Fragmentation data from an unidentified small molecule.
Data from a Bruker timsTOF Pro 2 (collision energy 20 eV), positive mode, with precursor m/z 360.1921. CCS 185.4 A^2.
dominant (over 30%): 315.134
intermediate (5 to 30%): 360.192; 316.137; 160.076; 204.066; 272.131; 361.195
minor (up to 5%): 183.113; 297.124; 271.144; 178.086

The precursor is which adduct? [M+H]+. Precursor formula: C19H26N3O4+. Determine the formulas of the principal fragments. 315.134 C17H19N2O4+; 297.124 C17H17N2O3+; 272.131 C16H18NO3+; 271.144 C16H19N2O2+; 204.066 C11H10NO3+; 183.113 C9H15N2O2+; 160.076 C10H10NO+. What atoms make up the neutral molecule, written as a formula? C19H25N3O4. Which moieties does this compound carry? carboxylic acid; amide; urea; benzene ring; piperidine. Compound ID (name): 2-[1-(dimethylcarbamoyl)piperidine-4-carbonyl]-1,2,3,4-tetrahydroisoquinoline-8-carboxylic acid. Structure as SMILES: CN(C)C(=O)N1CCC(C(=O)N2CCc3cccc(C(=O)O)c3C2)CC1.
